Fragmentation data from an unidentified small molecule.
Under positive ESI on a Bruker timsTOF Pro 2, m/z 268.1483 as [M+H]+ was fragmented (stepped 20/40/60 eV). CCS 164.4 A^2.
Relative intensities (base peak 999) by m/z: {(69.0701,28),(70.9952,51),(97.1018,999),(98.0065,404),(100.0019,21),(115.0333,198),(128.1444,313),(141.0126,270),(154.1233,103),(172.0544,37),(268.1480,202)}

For [M+H]+ the neutral molecule weighs 268.1483 - 1.0073 = 267.1410.
We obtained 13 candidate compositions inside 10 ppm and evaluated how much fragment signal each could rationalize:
C13H21N3OS +1.8 ppm, 99%
C10H22FN3O2S -2.4 ppm, 70%
C11H23FNO3P +4.0 ppm, 80%
C10H19F2N3O3 +5.9 ppm, 74%
Annotation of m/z 98.0065 as C4H4NS+ requires C13H21N3OS; C11H23FNO3P cannot supply it.
Of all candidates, C13H21N3OS explains the product ions best (+1.8 ppm, RDBE 5).
Taking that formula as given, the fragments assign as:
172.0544 C6H10N3OS+, loss of C7H12
154.1233 C9H16NO+, loss of C4H6N2S
141.0126 C5H5N2OS+, loss of C8H17N
128.1444 C8H18N+, loss of C5H4N2OS
115.0333 C4H7N2S+, loss of C9H15NO
98.0065 C4H4NS+, loss of C9H18N2O
97.1018 C7H13+, loss of C6H9N3OS
What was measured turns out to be CN(C(=O)NCc1cscn1)C1CCCCCC1, i.e. C13H21N3OS.
